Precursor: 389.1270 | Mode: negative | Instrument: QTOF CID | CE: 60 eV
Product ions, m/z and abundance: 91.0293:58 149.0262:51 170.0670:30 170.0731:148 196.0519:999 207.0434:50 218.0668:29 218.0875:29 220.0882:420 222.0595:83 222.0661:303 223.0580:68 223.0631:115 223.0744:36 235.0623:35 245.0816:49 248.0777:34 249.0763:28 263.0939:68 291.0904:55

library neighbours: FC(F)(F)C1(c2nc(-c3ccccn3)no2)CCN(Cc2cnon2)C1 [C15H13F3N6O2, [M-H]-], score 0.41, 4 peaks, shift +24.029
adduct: [M+HCOO]-
candidate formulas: C17H17FN4O3 (+1.0 ppm), C14H26F2O3S2 (-1.0 ppm), C11H23Cl2FN6O (-1.9 ppm), C15H24F4S2 (+9.4 ppm), C12H15F3N8O (-9.6 ppm); 71 CHNOPSFCl formulas within 10 ppm
formula: C17H17FN4O3
precursor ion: C18H18FN4O5-
smiles: COC1CC(C(N)=O)N(C(=O)c2ccc(-c3cncnc3)cc2F)C1
